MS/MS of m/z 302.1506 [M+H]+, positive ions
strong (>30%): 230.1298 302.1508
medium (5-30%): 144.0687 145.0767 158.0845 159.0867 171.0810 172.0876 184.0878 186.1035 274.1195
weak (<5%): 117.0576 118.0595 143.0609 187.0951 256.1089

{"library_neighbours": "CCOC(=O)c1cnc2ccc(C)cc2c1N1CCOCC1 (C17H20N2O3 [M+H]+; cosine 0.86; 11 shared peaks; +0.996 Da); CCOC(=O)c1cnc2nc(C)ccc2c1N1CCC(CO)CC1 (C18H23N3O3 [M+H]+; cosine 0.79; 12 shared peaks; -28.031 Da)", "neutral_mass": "301.1426", "formula": "C16H19N3O3", "fragments": "274.1195 C14H16N3O3+; 230.1298 C13H16N3O+; 186.1035 C11H12N3+; 145.0767 C9H9N2+; 144.0687 C9H8N2+", "groups": "ester, pyridine, morpholine", "smiles": "CCOC(=O)c1cnc2nc(C)ccc2c1N1CCOCC1", "name": "ethyl 7-methyl-4-(morpholin-4-yl)-1,8-naphthyridine-3-carboxylate", "instrument": "Bruker timsTOF Pro 2", "collision_energy": "stepped 20/40/60 eV", "ccs": "169.0"}
